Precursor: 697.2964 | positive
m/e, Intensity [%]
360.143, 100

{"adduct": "[2M+Na]+", "neutral_mass": "337.1539", "formula": "C18H19N5O2", "instrument": "Bruker timsTOF Pro 2", "collision_energy": "20 eV", "ccs": "254.3"}
